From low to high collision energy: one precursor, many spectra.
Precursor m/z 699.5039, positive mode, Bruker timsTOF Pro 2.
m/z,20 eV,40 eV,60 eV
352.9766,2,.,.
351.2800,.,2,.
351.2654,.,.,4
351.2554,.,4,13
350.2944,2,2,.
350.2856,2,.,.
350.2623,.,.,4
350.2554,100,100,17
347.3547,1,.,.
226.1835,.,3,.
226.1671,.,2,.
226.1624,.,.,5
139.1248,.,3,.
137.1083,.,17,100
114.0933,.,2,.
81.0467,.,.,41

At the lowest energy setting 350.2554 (C18H32N5O2+) is the base peak; at the highest, 137.1083 (C8H13N2+) is.
Adduct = [2M+H]+
Fragments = 350.2554 C18H32N5O2+, 137.1083 C8H13N2+, 81.0467 C4H5N2+
Formula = C18H31N5O2
Smiles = COC1CNC(C(=O)N2CCN(Cc3cnn(C(C)(C)C)c3)CC2)C1
